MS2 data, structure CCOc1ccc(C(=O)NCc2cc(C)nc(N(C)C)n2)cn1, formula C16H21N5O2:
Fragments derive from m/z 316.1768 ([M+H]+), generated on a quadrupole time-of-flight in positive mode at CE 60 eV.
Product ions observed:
66.034: 0.11 <C4H4N+>, 79.018: 0.02 <C5H3O+>, 94.029: 0.69 <C5H4NO+>, 95.061: 0.13 <C5H7N2+>, 122.024: 1.00 <C6H4NO2+>
134.072: 0.03 <C7H8N3+>, 138.103: 0.03 <C7H12N3+>, 150.056: 0.02 <C8H8NO2+>, 150.103: 0.02 <C8H12N3+>, 151.098: 0.19 <C7H11N4+>
165.114: 0.11 <C8H13N4+>, 166.122: 0.09
Collision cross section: 186.6
